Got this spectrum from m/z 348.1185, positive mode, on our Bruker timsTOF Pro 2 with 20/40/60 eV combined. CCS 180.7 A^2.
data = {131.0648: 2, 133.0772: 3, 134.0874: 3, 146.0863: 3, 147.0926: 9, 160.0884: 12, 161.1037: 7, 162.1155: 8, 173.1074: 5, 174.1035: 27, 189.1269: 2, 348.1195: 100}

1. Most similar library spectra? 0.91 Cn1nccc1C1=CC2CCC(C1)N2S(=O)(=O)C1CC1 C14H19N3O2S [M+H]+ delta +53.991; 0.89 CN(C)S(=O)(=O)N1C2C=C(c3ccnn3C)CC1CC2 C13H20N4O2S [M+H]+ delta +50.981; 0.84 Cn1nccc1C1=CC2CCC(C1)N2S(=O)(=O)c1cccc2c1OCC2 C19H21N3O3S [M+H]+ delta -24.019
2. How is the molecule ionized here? [M+H]+
3. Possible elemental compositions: C16H17N3O6 (-1.5 ppm), C17H18FN3O2S (+2.4 ppm), C17H13N7O2 (-5.3 ppm), C13H27Cl2NO3S (+6.8 ppm), C12H16F3N7S (-8.0 ppm); 77 CHNOPSFCl formulas within 10 ppm
4. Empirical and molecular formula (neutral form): C17H18FN3O2S
5. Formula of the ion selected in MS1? C17H19FN3O2S+
6. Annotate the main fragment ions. 173.1074 C11H13N2+, 162.1155 C10H14N2+
7. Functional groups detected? sulfonamide; benzene ring; pyrrolidine; pyrazole; aryl fluoride
8. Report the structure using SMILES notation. Cn1nccc1C1=CC2CCC(C1)N2S(=O)(=O)c1cccc(F)c1
9. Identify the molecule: 8-(3-fluorobenzenesulfonyl)-3-(1-methyl-1H-pyrazol-5-yl)-8-azabicyclo[3.2.1]oct-2-ene
